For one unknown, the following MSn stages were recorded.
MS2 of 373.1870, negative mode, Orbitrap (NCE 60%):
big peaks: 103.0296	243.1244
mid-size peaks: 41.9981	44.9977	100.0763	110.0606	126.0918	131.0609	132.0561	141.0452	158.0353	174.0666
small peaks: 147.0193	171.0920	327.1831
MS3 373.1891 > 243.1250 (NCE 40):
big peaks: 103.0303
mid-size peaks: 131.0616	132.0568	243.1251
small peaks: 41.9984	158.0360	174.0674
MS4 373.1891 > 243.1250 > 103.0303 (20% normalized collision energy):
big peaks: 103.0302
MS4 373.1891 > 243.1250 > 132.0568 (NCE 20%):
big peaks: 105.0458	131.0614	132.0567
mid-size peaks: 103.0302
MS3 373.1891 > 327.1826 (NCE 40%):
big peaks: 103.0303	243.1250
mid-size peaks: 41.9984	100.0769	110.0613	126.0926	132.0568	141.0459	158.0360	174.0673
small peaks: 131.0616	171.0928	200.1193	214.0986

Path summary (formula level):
C19H25N4O4- -(C6H10O3)-> C13H15N4O- -(C7H12N2O)-> C6H3N2-
C19H25N4O4- -(C6H10O3)-> C13H15N4O- -(C6H9NO)-> C7H6N3-
C19H25N4O4- -(CH2O2)-> C18H23N4O2-
adduct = [M+HCOO]-
formula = C18H24N4O2
smiles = CCC(C)C(=O)N1CCCC(C(=O)NCc2ccnc(C#N)c2)C1
